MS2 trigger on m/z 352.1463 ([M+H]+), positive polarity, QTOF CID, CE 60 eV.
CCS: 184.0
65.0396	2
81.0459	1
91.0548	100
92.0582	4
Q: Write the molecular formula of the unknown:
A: C20H18FN3O2
Q: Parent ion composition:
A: C20H19FN3O2+
Q: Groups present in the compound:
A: amide; benzene ring; pyrazole; aryl fluoride
Q: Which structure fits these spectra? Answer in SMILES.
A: n1cc(CNC(=O)C2Cc3cc(F)ccc3O2)cn1Cc1ccccc1
